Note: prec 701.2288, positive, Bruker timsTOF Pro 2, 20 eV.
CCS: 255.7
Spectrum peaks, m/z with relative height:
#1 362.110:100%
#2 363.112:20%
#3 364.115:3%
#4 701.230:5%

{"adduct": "[2M+Na]+", "formula": "C16H16F3N3O2"}
